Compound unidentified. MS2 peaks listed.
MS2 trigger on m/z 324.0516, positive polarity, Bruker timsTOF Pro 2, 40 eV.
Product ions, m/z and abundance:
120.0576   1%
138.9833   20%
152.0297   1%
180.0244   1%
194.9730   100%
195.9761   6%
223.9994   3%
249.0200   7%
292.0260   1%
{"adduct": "[M+H]+", "formula": "C12H12F3NO4S", "smiles": "COC(=O)C1(CNC(=O)c2ccc(SC(F)(F)F)o2)CC1", "name": "methyl 1-[({5-[(trifluoromethyl)sulfanyl]furan-2-yl}formamido)methyl]cyclopropane-1-carboxylate"}
